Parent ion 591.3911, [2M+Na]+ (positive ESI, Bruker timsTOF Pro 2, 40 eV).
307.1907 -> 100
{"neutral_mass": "284.2001", "formula": "C17H24N4", "rdbe": "8"}
